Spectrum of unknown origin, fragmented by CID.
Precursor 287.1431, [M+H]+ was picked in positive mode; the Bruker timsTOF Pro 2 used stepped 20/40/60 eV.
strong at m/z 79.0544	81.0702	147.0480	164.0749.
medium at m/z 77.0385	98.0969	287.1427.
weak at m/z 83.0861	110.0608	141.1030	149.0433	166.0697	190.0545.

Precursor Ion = C13H23N2O3S+
Fragments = 164.0749 C6H14NO2S+; 147.0480 C6H11O2S+; 98.0969 C6H12N+; 81.0702 C6H9+; 79.0544 C6H7+
Formula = C13H22N2O3S
Name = 1-[(1,1-dioxo-1lambda6-thian-4-yl)methyl]-3-(4-methylpent-1-yn-3-yl)urea
Smiles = C#CC(NC(=O)NCC1CCS(=O)(=O)CC1)C(C)C
